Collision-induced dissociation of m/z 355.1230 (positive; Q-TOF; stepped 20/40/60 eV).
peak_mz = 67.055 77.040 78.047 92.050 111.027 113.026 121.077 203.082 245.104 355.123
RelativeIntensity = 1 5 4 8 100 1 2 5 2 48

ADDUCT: [M+H]+
FORMULA: C18H18N4O2S
FRAGMENTS: 111.027 C6H7S+, 92.050 C6H6N+, 77.040 C6H5+
GROUPS: lactam; pyridine; thiophene
SMILES: Cc1ccc(Cc2noc(C3CC(=O)N(Cc4ccccn4)C3)n2)s1
